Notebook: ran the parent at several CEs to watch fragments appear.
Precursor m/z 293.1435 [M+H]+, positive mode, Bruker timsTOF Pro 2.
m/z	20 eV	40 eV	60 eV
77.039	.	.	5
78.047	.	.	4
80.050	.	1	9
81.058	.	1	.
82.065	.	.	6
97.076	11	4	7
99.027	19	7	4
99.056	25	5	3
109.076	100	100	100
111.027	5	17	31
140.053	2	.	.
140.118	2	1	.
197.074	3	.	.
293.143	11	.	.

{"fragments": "111.027 C6H7S+, 109.076 C6H9N2+, 99.056 C4H7N2O+, 99.027 C5H7S+, 97.076 C5H9N2+", "formula": "C14H20N4OS", "smiles": "Cn1ncc(CN(C)C(=O)NCc2cc(C)cs2)c1C", "name": "3-[(1,5-dimethyl-1H-pyrazol-4-yl)methyl]-3-methyl-1-[(4-methylthiophen-2-yl)methyl]urea"}
